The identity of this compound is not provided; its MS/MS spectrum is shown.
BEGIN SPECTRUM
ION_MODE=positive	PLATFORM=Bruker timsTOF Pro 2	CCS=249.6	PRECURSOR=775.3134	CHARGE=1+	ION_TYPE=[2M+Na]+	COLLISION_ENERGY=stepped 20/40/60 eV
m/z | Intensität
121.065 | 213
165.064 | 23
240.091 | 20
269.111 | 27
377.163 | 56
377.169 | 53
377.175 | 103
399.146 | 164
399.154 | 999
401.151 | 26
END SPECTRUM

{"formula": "C19H24N2O6", "name": "2-(4-{1-[(4-methoxyphenyl)methyl]-5-oxopyrrolidine-3-carbonyl}morpholin-2-yl)acetic acid", "smiles": "COc1ccc(CN2CC(C(=O)N3CCOC(CC(=O)O)C3)CC2=O)cc1"}
